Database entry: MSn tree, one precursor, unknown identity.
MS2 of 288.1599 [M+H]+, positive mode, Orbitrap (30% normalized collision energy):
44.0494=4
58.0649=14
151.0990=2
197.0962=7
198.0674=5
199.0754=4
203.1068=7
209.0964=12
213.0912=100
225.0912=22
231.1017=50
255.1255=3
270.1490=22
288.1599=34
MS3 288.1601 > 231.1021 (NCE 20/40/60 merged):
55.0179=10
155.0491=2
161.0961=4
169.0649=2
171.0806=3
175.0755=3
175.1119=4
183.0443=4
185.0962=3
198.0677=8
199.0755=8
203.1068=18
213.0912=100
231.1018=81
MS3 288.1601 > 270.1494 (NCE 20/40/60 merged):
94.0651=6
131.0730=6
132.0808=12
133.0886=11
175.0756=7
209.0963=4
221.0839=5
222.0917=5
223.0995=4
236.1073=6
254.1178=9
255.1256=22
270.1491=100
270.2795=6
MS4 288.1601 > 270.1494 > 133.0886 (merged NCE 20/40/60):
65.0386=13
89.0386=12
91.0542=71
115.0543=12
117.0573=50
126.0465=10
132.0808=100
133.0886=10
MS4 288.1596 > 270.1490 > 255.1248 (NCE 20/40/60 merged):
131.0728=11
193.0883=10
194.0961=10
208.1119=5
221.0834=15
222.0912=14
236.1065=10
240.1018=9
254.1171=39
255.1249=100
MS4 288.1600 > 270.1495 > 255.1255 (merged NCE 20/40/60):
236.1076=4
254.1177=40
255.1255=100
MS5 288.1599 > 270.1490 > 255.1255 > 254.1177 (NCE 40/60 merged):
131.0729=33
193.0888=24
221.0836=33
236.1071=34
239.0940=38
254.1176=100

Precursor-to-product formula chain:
C17H22NO3+ -(C3H7N)-> C14H15O3+
C17H22NO3+ -(H2O)-> C17H20NO2+ -(C8H9O2)-> C9H11N+
C17H22NO3+ -(H2O)-> C17H20NO2+ -(CH3)-> C16H17NO2+ -(H)-> C16H16NO2+
Question: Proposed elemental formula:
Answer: C17H21NO3
Question: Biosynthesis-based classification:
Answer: Alkaloids; Tyrosine alkaloids
Question: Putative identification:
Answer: galanthamine
Question: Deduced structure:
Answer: COc1ccc2c3c1OC1CC(O)C=CC31CCN(C)C2
